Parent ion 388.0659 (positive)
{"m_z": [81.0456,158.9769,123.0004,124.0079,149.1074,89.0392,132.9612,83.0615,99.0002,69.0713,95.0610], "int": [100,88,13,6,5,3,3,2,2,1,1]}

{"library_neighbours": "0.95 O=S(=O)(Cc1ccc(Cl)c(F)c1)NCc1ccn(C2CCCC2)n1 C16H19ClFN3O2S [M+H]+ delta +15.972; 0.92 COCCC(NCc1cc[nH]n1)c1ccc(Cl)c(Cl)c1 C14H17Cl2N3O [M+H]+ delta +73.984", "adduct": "[M+H]+", "formula": "C16H19Cl2N3O2S", "precursor_ion": "C16H20Cl2N3O2S+", "smiles": "C1CCCC1n1ccc(CNS(=O)(=O)Cc2c(Cl)cccc2Cl)n1", "instrument": "Bruker timsTOF Pro 2", "collision_energy": "60 eV", "ccs": "183.8"}
